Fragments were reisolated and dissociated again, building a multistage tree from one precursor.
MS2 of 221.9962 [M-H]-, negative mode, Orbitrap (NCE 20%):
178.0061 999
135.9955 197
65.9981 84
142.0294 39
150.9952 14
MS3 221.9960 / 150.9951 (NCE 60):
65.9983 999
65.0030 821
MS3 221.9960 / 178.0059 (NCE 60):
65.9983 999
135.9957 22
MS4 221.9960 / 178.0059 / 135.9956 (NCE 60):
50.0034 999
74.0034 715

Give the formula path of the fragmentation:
C10H5ClNO3-, minus CO2 gives C9H5ClNO-, minus C2H2O gives C7H3ClN-
State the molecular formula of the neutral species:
C10H6ClNO3
Give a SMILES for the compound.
O=C(O)c1cnoc1-c1ccc(Cl)cc1
